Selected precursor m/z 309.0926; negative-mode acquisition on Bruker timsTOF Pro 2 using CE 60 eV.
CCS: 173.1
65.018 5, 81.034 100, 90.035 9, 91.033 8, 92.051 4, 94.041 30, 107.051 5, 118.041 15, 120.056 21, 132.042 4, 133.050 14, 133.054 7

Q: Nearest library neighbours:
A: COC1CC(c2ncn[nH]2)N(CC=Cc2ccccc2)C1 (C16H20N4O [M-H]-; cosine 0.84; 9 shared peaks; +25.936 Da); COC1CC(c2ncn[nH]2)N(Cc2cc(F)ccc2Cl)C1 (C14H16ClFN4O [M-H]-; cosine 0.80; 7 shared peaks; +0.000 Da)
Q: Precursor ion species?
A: [M-H]-
Q: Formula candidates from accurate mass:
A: C14H16ClFN4O (+0.7 ppm), C22H14O2 (+1.6 ppm), C13H23ClO4S (-2.2 ppm), C16H16F2O4 (-5.8 ppm), C13H21F2O2PS (+9.9 ppm); 56 CHNOPSFCl formulas within 10 ppm
Q: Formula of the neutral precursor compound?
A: C14H16ClFN4O
Q: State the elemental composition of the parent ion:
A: C14H15ClFN4O-
Q: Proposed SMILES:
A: c1cc(F)c(Cl)cc1CN1CC(OC)CC1c1ncn[nH]1
